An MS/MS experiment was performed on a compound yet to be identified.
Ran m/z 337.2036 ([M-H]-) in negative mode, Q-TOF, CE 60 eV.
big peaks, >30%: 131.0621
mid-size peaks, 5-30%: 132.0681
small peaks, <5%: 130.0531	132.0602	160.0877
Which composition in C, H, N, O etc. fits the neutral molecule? C20H26N4O. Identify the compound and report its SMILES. CC(CC(=O)NCCc1nc2ccccc2n1C(C)C)n1cccc1.
